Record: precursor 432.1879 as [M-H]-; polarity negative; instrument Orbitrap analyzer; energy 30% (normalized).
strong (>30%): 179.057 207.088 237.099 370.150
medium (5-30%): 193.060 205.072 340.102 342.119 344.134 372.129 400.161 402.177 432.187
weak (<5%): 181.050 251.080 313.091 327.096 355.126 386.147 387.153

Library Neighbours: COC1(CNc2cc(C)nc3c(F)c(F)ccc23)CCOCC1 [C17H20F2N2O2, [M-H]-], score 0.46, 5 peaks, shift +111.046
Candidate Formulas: C15H34Cl2FN7S (-1.3 ppm), C18H35ClF2NO4P (-2.0 ppm), C20H27N5O6 (-2.2 ppm), C20H32FNO6S (+4.0 ppm); 67 CHNOPSFCl formulas within 5 ppm
Formula: C20H27N5O6
Fragments: 370.150 C18H20N5O4-, 237.099 C10H13N4O3-, 179.057 C7H7N4O2-
Smiles: n1(CCOC)c(NC(CO)c2ccc(OC)c(OC)c2)nc2c1c(=O)n(C)c(=O)n2C
Name: Sdz mks 492
